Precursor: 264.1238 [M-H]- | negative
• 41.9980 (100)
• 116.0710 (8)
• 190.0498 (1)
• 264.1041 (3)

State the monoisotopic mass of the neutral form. 265.1314
Formulas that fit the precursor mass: C12H21F2NOS (-0.4 ppm), C14H19NO4 (-1.3 ppm), C8H20N5O3P (+2.6 ppm), C7H19N7O2S (-3.8 ppm); 7 CHNOPSFCl formulas within 5 ppm
Give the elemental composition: C14H19NO4
Major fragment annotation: 41.9980 CNO-
SMILES: CC(C)(C)OC(=O)NCC(C(=O)O)c1ccccc1
Instrument: Orbitrap ID-X
Which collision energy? NCE 15%
